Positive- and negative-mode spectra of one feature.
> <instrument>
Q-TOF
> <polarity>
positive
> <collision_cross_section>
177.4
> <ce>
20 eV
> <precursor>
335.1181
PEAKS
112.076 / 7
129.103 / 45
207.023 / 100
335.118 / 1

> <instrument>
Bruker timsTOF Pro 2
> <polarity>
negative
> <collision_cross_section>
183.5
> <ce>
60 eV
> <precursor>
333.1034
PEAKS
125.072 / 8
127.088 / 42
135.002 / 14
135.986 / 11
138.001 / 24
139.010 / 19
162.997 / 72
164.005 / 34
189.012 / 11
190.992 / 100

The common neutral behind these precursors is 334.1108 from 335.1181 as [M+H]+; 334.1107 from 333.1034 as [M-H]-.
1. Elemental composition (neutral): C15H18N4O3S
2. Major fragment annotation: from the [M+H]+ precursor, 207.023 C9H7N2O2S+; 129.103 C6H13N2O+; 112.076 C6H10NO+
3. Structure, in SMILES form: COc1cccc2sc(NC(=O)N3CCC(C(N)=O)CC3)nc12
